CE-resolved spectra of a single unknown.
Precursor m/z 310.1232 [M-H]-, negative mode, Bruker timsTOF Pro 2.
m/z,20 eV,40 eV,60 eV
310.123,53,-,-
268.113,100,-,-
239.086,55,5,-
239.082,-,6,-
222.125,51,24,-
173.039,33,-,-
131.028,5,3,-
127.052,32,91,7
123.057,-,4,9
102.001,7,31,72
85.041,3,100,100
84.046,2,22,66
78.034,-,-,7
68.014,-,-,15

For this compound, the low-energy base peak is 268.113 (C12H18N3O2S-) and the high-energy base peak is 85.041 (C3H5N2O-).
FRAGMENTS	268.113 C12H18N3O2S-; 239.086 C11H15N2O2S-; 222.125 C11H16N3O2-; 173.039 C6H9N2O2S-; 127.052 C5H7N2O2-; 102.001 C3H4NOS-; 85.041 C3H5N2O-; 84.046 C4H6NO-
FORMULA	C14H21N3O3S
SMILES	c1(C)noc(C)c1C(C)(C)NC(=O)C1CSCN1C(C)=O
